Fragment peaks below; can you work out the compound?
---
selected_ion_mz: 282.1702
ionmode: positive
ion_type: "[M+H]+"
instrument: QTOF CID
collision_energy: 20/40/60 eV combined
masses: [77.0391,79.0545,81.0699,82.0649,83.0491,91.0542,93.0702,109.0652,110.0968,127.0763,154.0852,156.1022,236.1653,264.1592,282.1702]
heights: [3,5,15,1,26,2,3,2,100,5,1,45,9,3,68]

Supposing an [M+H]+ ion, M works out to 282.1702 - 1.0073 = 281.1629 Da.
Considering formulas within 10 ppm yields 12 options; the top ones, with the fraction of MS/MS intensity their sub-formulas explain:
C15H23NO4 +0.8 ppm, 100%
C8H23N7O2S -1.7 ppm, 91%
C9H24N5O3P +4.4 ppm, 93%
C8H20FN7O3 +6.3 ppm, 89%
The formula C15H23NO4 best accounts for the observed fragments, at +0.8 ppm and RDBE 5.
Annotated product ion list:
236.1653 C14H22NO2+, loss of formic acid (or H2O + CO) (CH2O2)
156.1022 C8H14NO2+, loss of C7H10O2
127.0763 C7H11O2+, loss of C8H13NO2
110.0968 C7H12N+, loss of C8H12O4
83.0491 C5H7O+, loss of C10H17NO3
81.0699 C6H9+, loss of C9H15NO4
79.0545 C6H7+, loss of C9H17NO4
Candidate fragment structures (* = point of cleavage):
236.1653 *C1C2CCCC2CN1C(=O)CCC1CCOC1
156.1022 *N1CC2CCCC2C1C(=O)O
127.0763 *C(=O)CCC1CCOC1
110.0968 *C1C2CCCC2CN1*
Pretty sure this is 2-[3-(oxolan-3-yl)propanoyl]-octahydrocyclopenta[c]pyrrole-1-carboxylic acid, C15H23NO4, SMILES O=C(O)C1C2CCCC2CN1C(=O)CCC1CCOC1.
